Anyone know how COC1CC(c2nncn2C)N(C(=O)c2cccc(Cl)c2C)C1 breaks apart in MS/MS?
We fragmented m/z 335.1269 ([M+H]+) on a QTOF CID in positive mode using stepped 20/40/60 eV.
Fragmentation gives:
153.012(100)
125.016(53)
335.127(51)
252.080(6)
89.039(6)
236.060(5)
84.057(4)
99.000(3)
